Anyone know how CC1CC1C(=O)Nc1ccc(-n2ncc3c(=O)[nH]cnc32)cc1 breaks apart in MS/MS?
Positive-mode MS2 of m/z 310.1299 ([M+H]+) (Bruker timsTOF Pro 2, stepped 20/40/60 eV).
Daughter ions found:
{310.1300 = 100 / 226.0730 = 41 / 83.0492 = 21 / 228.0876 = 19 / 173.0826 = 19 / 255.1241 = 14 / 201.0777 = 11 / 283.1190 = 10 / 156.0562 = 8 / 146.0716 = 7 / 199.0619 = 7 / 171.0671 = 7 / 254.0670 = 7 / 184.0506 = 5 / 172.0503 = 2 / 174.0661 = 2}
Collision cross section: 181.6
